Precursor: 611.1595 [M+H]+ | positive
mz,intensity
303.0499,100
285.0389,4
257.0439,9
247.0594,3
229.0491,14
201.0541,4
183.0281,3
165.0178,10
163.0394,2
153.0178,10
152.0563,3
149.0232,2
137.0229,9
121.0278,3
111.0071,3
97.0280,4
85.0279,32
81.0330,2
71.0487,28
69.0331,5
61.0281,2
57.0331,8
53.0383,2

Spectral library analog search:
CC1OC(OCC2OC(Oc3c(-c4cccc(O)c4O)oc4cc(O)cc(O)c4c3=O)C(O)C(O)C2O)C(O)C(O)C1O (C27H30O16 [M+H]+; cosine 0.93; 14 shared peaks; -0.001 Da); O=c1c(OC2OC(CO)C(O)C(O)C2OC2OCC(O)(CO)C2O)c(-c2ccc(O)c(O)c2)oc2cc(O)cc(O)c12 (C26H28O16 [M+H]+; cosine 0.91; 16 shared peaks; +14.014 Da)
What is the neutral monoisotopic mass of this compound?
610.1534
Formulas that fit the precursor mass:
C27H30O16 (-1.9 ppm), C22H27N8O11P (-2.4 ppm), C19H29Cl2F5N10OS (-3.5 ppm), C29H27ClF4N2O6 (+4.7 ppm); 508 CHNOPSFCl formulas within 5 ppm
Empirical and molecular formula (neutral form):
C27H30O16
How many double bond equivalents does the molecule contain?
13
Which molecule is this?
RUTIN
Structure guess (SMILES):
Oc1ccc(-c2oc3cc(O)cc(O)c3c(=O)c2OC2OC(COC3OC(C)C(O)C(O)C3O)C(O)C(O)C2O)cc1O
Organism(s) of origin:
Hypericum perforatum, Styphnolobium japonicum, Vitis vinifera, Ginkgo biloba, among others
Instrument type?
Orbitrap ID-X
Energy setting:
60% (normalized)
